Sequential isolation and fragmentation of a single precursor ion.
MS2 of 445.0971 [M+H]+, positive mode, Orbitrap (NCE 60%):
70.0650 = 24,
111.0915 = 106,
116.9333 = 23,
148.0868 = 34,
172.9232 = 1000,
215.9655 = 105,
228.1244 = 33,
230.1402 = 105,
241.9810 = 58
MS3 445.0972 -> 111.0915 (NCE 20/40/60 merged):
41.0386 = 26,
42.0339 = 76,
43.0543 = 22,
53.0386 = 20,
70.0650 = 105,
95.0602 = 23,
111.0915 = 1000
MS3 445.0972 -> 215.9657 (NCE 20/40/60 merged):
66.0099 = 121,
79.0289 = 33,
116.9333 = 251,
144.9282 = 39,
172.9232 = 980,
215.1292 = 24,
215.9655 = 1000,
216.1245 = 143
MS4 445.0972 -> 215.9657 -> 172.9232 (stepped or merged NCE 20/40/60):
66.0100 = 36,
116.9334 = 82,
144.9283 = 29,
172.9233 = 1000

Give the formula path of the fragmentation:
C19H22BrN6O2+ -(C13H11BrN4O2)-> C6H11N2+
C19H22BrN6O2+ -(C12H15N5)-> C7H7BrNO2+ -(C2H5N)-> C5H2BrO2+
{"formula": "C19H21BrN6O2", "smiles": "n1(-c2ccc(N3CCN(C(=O)c4ccc(Br)o4)CC3)nn2)nc(C)c(C)c1C"}
